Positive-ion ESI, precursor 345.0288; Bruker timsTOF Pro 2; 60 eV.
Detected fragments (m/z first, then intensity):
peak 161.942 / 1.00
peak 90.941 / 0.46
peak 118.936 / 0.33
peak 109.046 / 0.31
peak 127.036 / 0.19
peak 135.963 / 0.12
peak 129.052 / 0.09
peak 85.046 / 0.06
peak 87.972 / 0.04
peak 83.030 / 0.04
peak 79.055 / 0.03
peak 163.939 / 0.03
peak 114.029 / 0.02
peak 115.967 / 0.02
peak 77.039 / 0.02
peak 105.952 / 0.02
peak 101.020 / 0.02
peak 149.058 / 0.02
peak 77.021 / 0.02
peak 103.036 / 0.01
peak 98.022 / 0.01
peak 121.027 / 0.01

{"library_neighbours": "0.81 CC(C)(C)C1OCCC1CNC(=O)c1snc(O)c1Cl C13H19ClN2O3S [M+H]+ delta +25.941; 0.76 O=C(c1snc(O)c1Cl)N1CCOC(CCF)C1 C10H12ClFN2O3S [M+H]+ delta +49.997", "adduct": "[M+H]+", "formula": "C11H12ClF3N2O3S", "smiles": "O=C(NC(CC1CCCO1)C(F)(F)F)c1snc(O)c1Cl"}
